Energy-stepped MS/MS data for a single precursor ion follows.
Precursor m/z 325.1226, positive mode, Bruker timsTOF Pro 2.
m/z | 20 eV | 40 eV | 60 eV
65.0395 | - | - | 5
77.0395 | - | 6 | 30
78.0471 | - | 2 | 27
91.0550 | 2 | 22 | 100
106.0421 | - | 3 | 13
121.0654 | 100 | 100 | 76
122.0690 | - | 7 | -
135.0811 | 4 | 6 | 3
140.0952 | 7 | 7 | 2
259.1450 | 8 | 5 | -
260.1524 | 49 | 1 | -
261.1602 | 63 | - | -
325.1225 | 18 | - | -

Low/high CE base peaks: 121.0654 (C8H9O+) / 91.0550 (C7H7+).
1. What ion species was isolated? [M+H]+
2. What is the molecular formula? C15H20N2O4S
3. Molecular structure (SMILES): COc1cccc(CS(=O)(=O)Cc2nnc(C(C)(C)C)o2)c1
